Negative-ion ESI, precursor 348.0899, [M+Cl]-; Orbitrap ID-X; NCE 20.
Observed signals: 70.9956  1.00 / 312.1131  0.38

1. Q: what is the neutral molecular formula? C12H19N5O3S
2. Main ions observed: 312.1131 C12H18N5O3S-
3. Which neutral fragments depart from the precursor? ClH (hydrogen chloride) to 312.1131
4. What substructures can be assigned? amide; methoxy; tertiary amine; carbamate; piperazine
5. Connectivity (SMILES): COC(=O)N1CCN(CCNC(=O)c2snnc2C)CC1
